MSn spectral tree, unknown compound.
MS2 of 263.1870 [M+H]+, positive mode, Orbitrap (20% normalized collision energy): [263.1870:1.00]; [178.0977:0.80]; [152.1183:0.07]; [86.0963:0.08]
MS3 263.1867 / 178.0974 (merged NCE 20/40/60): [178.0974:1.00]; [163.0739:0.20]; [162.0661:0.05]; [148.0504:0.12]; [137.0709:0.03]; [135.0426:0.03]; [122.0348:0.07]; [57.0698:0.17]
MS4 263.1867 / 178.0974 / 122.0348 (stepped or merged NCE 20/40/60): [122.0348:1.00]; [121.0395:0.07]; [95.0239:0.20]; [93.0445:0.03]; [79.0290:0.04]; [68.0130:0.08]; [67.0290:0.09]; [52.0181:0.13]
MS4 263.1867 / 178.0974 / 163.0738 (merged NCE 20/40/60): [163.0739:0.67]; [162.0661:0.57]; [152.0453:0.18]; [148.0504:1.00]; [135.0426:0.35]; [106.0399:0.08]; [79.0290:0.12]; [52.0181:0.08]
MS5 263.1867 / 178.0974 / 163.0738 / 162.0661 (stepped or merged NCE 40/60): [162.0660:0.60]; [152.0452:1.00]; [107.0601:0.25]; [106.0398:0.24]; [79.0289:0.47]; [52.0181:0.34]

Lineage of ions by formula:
C14H23N4O+, minus C5H11N gives C9H12N3O+, minus C4H8 gives C5H4N3O+
C14H23N4O+, minus C5H11N gives C9H12N3O+, minus CH3 gives C8H9N3O+, minus H gives C8H8N3O+
{"formula": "C14H22N4O", "name": "1-(2-tert-butylpyrimidin-5-yl)-3-(3-methylcyclobutyl)urea", "smiles": "CC1CC(NC(=O)Nc2cnc(C(C)(C)C)nc2)C1"}
